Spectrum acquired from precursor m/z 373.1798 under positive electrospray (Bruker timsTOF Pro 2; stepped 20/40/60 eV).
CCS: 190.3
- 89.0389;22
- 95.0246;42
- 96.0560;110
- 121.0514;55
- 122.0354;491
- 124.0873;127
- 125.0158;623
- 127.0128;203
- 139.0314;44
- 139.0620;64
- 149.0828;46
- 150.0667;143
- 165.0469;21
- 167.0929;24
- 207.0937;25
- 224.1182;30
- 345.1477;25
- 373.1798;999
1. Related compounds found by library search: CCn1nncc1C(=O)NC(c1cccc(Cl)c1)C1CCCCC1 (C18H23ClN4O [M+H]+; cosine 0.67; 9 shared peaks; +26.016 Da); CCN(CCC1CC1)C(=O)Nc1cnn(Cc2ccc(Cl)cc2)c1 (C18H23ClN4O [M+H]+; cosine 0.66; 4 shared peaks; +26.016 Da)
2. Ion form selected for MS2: [M+H]+
3. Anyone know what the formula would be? C20H25ClN4O
4. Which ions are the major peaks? 150.0667 C7H8N3O+, 125.0158 C7H6Cl+, 122.0354 C5H4N3O+
5. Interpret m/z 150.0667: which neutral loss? C13H18ClN
6. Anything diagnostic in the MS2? 125.0158 = chlorobenzyl
7. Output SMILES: O=C(NC1CCCCCC1c1ccc(Cl)cc1)c1cnn2c1NCCC2
8. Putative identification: N-[2-(4-chlorophenyl)cycloheptyl]-4H,5H,6H,7H-pyrazolo[1,5-a]pyrimidine-3-carboxamide
